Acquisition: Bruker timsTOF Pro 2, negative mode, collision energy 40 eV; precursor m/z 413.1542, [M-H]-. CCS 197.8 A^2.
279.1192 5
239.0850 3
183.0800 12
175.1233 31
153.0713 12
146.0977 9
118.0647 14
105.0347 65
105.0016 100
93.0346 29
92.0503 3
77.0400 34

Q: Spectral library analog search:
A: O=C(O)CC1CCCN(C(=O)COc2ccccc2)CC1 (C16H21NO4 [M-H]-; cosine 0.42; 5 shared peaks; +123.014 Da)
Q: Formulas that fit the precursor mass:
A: C22H26N2O4S (+0.4 ppm), C22H24ClFN4O (-1.9 ppm), C12H27ClF4N6OS (+5.6 ppm), C21H29Cl2FN2O (-6.3 ppm); 159 CHNOPSFCl formulas within 10 ppm
Q: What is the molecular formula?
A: C22H26N2O4S
Q: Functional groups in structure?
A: amide; sulfonamide; benzene ring; piperidine
Q: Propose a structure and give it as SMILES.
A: N1(S(=O)(=O)C2CC2)CCC(NC(=O)C(Oc2ccccc2)c2ccccc2)CC1
